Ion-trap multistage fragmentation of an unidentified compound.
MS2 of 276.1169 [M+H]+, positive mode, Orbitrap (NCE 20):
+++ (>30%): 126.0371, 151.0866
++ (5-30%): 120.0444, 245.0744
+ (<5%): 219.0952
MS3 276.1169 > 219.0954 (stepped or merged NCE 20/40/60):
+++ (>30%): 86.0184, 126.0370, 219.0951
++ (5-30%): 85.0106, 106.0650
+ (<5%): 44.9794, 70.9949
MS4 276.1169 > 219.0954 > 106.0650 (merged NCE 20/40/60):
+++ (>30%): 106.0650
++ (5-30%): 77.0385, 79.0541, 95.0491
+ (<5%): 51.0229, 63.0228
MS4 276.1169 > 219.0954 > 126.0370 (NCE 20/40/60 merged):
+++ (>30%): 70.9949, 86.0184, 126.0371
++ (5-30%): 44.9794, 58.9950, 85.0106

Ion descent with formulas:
C14H18N3OS+ -(C2H3NO)-> C12H15N2S+ -(C5H7NS)-> C7H8N+
C14H18N3OS+ -(C2H3NO)-> C12H15N2S+ -(C6H7N)-> C6H8NS+
Q: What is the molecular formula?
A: C14H17N3OS
Q: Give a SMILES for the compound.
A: CNC(=O)c1ccc(NCc2nc(C)c(C)s2)cc1
